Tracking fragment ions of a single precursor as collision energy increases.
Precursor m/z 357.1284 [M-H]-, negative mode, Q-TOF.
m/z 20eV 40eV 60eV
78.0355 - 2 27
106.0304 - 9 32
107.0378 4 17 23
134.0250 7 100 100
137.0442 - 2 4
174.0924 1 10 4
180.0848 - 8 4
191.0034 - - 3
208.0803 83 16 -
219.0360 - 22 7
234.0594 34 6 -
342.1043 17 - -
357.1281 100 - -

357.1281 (C19H21N2O3S-) dominates at low energy and 134.0250 (C7H4NO2-) at high energy.
What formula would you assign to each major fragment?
342.1043 C18H18N2O3S-, 234.0594 C12H12NO2S-, 219.0360 C11H9NO2S-, 208.0803 C11H14NOS-, 134.0250 C7H4NO2-, 107.0378 C6H5NO-, 106.0304 C6H4NO-, 78.0355 C5H4N-
Predicted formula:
C19H22N2O3S
What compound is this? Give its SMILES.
COc1ccc(NC(=O)CN(C)C(=O)c2csc3c2CCCC3)cc1
